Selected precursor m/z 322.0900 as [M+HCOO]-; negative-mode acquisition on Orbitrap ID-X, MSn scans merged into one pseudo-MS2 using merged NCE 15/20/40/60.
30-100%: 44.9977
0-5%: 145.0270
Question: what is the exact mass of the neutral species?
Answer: 277.0926
Question: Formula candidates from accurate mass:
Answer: C6H15F3N5O2P (+0.9 ppm), C8H13F2N7S (-1.2 ppm), C12H14F3NO3 (-2.8 ppm); 13 CHNOPSFCl formulas within 5 ppm
Question: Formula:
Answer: C12H14F3NO3
Question: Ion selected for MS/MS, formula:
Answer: C13H15F3NO5-
Question: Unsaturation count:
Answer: 5
Question: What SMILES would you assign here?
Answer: CN(CC(O)CO)C(=O)c1ccc(C(F)F)c(F)c1
